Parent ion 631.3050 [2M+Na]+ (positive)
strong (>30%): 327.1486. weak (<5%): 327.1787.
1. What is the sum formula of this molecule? C17H21FN2O2
2. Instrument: Bruker timsTOF Pro 2
3. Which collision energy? 40 eV
4. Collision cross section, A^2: 260.6
